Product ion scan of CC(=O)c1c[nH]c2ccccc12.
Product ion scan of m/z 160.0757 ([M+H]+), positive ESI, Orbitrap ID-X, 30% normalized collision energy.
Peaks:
S (>30%): 43.0177; 118.0649
M (5-30%): 80.0243; 160.0757
